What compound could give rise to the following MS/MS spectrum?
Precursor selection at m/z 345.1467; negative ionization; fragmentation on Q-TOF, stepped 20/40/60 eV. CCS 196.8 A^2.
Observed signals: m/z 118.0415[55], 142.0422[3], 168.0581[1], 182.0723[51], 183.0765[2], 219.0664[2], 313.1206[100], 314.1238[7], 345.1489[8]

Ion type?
[M-H]-
Which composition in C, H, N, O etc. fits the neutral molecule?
C19H18N6O
Resolved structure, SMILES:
c1ccc(C#N)c(N2CC(OC)CC2c2nc(-c3cccnc3)c[nH]2)n1
Known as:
2-[(2S,4R)-4-methoxy-2-[4-(pyridin-3-yl)-1H-imidazol-2-yl]pyrrolidin-1-yl]pyridine-3-carbonitrile
